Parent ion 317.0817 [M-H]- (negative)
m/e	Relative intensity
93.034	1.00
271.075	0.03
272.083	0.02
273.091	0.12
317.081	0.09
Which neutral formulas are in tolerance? C20H14O4 (-0.7 ppm), C13H14N6O2S (-2.9 ppm), C13H16F6S (+4.0 ppm), C11H13F3N6S (+4.8 ppm); 40 CHNOPSFCl formulas within 5 ppm
Neutral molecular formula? C20H14O4
Precursor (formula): C20H13O4-
Which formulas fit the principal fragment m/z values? 273.091 C19H13O2-, 93.034 C6H5O-
Which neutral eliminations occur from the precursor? CO2 (carbon dioxide) to 273.091
How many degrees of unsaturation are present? 14
Predicted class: Organoheterocyclic compounds > Benzofurans > Benzofuranones
Structure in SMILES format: O=C1OC(c2ccc(O)cc2)(c2ccc(O)cc2)c2ccccc21
What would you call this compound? phenolphthalein
Instrument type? Orbitrap ID-X
CE: merged NCE 15/20/60
